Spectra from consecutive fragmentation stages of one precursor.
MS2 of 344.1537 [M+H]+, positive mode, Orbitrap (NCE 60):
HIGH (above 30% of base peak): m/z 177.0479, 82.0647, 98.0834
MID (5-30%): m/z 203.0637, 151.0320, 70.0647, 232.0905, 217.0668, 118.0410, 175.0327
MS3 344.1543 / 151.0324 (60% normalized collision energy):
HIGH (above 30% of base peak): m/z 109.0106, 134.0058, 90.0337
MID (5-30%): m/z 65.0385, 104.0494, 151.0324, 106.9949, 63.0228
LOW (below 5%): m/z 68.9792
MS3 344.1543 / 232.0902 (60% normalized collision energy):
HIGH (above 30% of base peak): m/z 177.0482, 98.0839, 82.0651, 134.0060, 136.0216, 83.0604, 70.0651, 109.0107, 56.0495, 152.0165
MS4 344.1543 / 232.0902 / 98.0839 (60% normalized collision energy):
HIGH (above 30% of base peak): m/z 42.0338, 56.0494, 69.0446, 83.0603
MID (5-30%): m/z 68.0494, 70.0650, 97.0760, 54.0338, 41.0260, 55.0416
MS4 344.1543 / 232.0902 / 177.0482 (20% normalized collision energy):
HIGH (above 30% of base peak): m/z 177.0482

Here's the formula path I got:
C17H22N5OS+, minus C10H15N3O gives C7H7N2S+
C17H22N5OS+, minus C5H8N2O gives C12H14N3S+, minus C7H4NS gives C5H10N2+
C17H22N5OS+, minus C5H8N2O gives C12H14N3S+, minus C3H5N gives C9H9N2S+
1. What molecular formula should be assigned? C17H21N5OS
2. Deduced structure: CC(C)c1noc(CN2CCN(c3nsc4ccccc34)CC2)n1
